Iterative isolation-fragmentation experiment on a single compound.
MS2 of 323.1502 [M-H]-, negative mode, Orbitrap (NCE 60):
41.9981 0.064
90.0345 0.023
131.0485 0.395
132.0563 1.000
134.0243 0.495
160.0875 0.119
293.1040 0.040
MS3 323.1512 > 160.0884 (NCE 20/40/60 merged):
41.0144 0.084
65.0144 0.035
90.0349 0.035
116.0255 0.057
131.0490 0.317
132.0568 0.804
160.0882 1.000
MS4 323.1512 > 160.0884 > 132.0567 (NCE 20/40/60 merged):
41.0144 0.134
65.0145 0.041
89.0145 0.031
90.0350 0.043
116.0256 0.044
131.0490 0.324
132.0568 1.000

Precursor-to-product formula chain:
C18H19N4O2- -(C9H9NO2)-> C9H10N3- -(C2H4)-> C7H6N3-
Formula: C18H20N4O2. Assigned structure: CCOc1cccc(NC(=O)c2cc3cnn(CC)c3nc2C)c1.
